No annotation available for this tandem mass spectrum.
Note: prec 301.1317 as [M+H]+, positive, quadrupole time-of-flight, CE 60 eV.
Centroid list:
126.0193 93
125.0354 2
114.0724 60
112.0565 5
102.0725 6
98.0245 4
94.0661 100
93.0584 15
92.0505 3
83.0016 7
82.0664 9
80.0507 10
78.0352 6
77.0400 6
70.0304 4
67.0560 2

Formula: C12H17FN4O4
Smiles: COc1cc(C(=O)NCC2CC(F)CN2CC(N)=O)on1
Name: N-{[(2S,4S)-1-(carbamoylmethyl)-4-fluoropyrrolidin-2-yl]methyl}-3-methoxy-1,2-oxazole-5-carboxamide
